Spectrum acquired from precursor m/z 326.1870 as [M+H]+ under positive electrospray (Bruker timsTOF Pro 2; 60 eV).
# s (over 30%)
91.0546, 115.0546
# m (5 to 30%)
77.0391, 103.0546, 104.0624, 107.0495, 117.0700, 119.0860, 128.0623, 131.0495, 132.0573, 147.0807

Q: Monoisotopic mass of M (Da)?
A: 325.1790
Q: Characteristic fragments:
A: 77.0391 = phenyl
Q: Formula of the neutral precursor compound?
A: C19H23N3O2
Q: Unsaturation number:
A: 10
Q: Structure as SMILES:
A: COc1cccc(C2(C(=O)N3CCCC(c4ccn[nH]4)C3)CC2)c1
